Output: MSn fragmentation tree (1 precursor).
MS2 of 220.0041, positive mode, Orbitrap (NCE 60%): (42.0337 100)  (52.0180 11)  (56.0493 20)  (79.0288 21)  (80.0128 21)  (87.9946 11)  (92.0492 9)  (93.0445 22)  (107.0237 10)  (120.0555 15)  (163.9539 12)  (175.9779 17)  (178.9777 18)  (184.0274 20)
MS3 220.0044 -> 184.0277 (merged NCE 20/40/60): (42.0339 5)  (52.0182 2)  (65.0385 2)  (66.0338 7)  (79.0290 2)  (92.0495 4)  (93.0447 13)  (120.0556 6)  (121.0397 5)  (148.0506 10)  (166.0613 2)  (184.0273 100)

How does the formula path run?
C7H8Cl2N3O+ -(ClH)-> C7H7ClN3O+
- By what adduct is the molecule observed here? [M+H]+
- Formula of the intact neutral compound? C7H7Cl2N3O
- Compound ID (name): 5,8-DICHLORO-3,4-DIHYDRO-4-METHYL-2H-PYRIDAZINO[4,5-B][1,4]OXAZINE
- Connectivity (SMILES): CN1CCOc2c(Cl)nnc(Cl)c21
